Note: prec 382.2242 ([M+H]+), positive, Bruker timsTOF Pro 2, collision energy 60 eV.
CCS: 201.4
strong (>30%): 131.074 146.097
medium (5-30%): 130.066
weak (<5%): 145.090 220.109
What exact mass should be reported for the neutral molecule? 381.2165. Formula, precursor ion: C21H28N5O2+. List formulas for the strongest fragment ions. 146.097 C10H12N+; 131.074 C9H9N+; 130.066 C9H8N+. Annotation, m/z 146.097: C10H12N+. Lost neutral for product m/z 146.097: C11H16N4O2. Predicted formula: C21H27N5O2. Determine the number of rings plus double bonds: 11. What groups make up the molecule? amide; secondary amine; aniline nitrogen; benzene ring; piperidine; pyrazole. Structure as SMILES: CC1(C)Nc2ccccc2C1NC(=O)c1cc2n(n1)CC1(CCNCC1)OC2.
